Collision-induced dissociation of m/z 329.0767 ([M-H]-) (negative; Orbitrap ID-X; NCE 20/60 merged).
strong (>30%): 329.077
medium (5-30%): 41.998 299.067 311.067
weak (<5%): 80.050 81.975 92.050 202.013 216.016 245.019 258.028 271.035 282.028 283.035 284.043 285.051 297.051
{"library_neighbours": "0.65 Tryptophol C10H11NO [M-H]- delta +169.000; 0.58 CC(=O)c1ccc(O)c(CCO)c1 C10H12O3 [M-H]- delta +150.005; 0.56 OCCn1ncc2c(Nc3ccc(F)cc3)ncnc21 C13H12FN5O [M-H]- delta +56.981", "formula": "C17H15FN2O2S", "fragments": "311.067 C17H12FN2OS-, 299.067 C16H12FN2OS-, 216.016 C11H5FN2S-, 41.998 CNO-", "smiles": "O=c1[nH]c(C2CCOCC2)nc2cc(-c3ccc(F)cc3)sc12"}
